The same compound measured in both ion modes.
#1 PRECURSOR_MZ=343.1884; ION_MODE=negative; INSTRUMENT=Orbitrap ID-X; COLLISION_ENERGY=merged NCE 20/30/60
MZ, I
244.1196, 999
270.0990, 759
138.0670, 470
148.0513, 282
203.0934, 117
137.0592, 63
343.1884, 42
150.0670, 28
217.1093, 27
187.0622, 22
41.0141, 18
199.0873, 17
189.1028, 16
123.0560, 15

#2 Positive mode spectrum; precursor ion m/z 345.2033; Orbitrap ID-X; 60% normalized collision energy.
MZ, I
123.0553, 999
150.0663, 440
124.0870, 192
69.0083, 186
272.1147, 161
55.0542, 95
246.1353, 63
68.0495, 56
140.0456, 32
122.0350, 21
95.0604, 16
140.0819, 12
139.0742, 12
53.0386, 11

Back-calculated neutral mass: 344.1957 from 343.1884 as [M-H]-; 344.1960 from 345.2033 as [M+H]+.
Q: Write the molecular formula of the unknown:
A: C17H24N6O2
Q: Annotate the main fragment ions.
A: from the [M-H]- precursor, 270.0990 C13H12N5O2-, 244.1196 C12H14N5O-, 203.0934 C10H11N4O-, 148.0513 C7H6N3O-
Q: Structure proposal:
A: Cc1nc(-n2nc(C3CC3)cc2NC(=O)NC(C)(C)C)[nH]c(=O)c1C
